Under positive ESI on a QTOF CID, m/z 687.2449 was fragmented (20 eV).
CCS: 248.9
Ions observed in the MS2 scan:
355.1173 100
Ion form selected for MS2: [2M+Na]+. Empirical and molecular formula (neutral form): C19H16N4O2. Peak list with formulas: 355.1173 C19H16N4NaO2+.
